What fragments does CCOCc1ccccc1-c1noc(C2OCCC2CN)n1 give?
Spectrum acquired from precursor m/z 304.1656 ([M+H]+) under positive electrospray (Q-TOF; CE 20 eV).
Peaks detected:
mz,intensity,formula
96.045,13,
126.055,14,
128.071,12,
131.061,47,C8H7N2+
133.077,13,C8H9N2+
177.103,16,C10H13N2O+
258.125,100,C14H16N3O2+
304.167,25,C16H22N3O3+
Ion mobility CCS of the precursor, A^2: 168.2
